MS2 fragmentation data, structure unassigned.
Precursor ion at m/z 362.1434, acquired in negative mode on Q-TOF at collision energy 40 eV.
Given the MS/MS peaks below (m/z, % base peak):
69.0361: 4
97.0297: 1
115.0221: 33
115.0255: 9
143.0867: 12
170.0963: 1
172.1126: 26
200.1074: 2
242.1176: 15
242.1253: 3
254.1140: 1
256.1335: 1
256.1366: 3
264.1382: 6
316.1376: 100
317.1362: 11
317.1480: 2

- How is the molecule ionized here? [M+HCOO]-
- Molecule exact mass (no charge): 317.1449
- PRECURSOR_FORMULA: C19H24NO4S-
- Fragment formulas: 316.1376 C18H22NO2S-; 264.1382 C18H18NO-; 242.1176 C15H16NO2-; 172.1126 C12H14N-; 143.0867 C11H11-; 115.0221 C5H7OS-; 69.0361 C4H5O-
- What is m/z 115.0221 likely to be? C5H7OS-
- Neutral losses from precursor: CH2O2 (formic acid from the adduct) to 316.1376
- Which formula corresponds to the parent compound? C18H23NO2S
- rdbe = 8
- Groups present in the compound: amide; alcohol; thioether; benzene ring
- Elucidated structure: C1CSCCC1(O)C(=O)NCC1C2CCc3ccccc3C21
